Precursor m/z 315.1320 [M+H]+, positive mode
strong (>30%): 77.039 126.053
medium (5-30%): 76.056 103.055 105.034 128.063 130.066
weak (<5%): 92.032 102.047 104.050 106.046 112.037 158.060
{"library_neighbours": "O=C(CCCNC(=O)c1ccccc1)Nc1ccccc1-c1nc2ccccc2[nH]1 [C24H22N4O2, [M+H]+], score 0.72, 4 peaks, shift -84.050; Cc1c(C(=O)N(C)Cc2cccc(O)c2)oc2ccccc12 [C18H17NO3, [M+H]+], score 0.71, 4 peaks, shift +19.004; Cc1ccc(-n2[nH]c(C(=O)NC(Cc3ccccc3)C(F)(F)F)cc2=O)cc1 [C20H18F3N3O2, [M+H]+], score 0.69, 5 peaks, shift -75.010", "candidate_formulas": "C10H23FN4O2S2 (+0.2 ppm), C15H17F3N2O2 (+1.6 ppm), C10H18ClF3N6 (+4.4 ppm), C14H19FN2O5 (-9.8 ppm); 47 CHNOPSFCl formulas within 10 ppm", "formula": "C15H17F3N2O2", "fragments": "130.066 C6H9FNO+; 126.053 C4H7F3N+; 77.039 C6H5+", "name": "3-{[(3-phenyl-1,2-oxazol-5-yl)methyl](2,2,2-trifluoroethyl)amino}propan-1-ol", "smiles": "C(F)(F)(F)CN(CCCO)Cc1cc(-c2ccccc2)no1", "instrument": "Bruker timsTOF Pro 2", "collision_energy": "60 eV", "ccs": "170.5"}
